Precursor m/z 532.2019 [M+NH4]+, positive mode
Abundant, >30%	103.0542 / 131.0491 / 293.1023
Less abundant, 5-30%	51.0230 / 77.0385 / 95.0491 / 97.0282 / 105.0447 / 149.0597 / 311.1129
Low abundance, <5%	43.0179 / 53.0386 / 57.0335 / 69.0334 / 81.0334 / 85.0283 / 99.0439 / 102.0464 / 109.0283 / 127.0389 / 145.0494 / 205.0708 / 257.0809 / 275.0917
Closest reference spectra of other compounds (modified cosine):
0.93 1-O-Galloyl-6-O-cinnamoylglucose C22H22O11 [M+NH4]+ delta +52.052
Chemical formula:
C23H30O13
What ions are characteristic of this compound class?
77.0385 = phenyl
Chemical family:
Phenylpropanoids and polyketides > Cinnamic acids and derivatives > Cinnamic acid esters
Structural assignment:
CC(=O)OC1C(CO)OC(CO)(OC2OC(COC(=O)C=Cc3ccccc3)C(O)C(O)C2O)C1O
Instrument:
Orbitrap ID-X, MSn scans merged into one pseudo-MS2
Collision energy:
merged NCE 15/20/40/60
